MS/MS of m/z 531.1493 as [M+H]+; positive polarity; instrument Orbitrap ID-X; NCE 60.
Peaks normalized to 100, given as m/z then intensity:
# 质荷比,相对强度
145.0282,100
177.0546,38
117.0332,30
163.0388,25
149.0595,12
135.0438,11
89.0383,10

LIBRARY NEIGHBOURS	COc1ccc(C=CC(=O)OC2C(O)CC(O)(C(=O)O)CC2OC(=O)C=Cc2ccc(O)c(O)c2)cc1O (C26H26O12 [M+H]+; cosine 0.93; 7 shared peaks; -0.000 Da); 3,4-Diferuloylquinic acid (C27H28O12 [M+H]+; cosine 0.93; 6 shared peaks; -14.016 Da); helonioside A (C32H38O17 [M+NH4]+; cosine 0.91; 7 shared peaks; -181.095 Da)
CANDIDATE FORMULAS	C26H26O12 (-0.8 ppm), C36H19FN2O2 (-1.9 ppm), C15H19F5N10O6 (+2.1 ppm), C27H30O7S2 (-2.4 ppm), C19H31FN2O10S2 (+3.0 ppm); 295 CHNOPSFCl formulas within 5 ppm
FORMULA	C26H26O12
PRECURSOR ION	C26H27O12+
FRAGMENTS	177.0546 C10H9O3+, 145.0282 C9H5O2+, 117.0332 C8H5O+
CLASS	Organic oxygen compounds > Organooxygen compounds
SMILES	COc1cc(C=CC(=O)OC2CC(O)(C(=O)O)CC(O)C2OC(=O)C=Cc2ccc(O)c(O)c2)ccc1O
NAME	4-Caffeoyl-5-feruloylquinic acid
MAIN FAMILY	Rubiaceae
